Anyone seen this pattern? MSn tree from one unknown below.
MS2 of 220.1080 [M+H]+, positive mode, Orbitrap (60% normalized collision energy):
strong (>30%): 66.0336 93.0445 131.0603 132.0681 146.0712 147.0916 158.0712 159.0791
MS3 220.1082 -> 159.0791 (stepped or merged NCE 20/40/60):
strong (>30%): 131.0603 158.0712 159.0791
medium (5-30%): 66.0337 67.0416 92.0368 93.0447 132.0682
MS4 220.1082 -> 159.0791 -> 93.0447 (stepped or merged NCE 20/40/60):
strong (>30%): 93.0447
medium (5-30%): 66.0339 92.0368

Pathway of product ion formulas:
C11H14N3O2+ -(C2H5O2)-> C9H9N3+
{"formula": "C11H13N3O2", "smiles": "c1c(C(=O)O)nc2c(C(C)C)cnn2c1C"}
